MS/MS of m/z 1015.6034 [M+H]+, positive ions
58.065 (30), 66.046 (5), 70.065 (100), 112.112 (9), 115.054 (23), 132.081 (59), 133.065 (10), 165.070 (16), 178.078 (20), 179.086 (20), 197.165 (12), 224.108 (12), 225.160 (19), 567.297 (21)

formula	C58H78N8O8
groups	amide; secondary amine; benzene ring; pyrrolidine; alkyne
smiles	CNC(C)C(=O)NC(C(=O)N1CCCC1C(=O)NC1c2ccccc2CC1OCC#CC#CCOC1Cc2ccccc2C1NC(=O)C1CCCN1C(=O)C(NC(=O)C(C)NC)C1CCCCC1)C1CCCCC1
instrument	Orbitrap ID-X, MSn scans merged into one pseudo-MS2
collision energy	NCE 20/30/40/60 merged
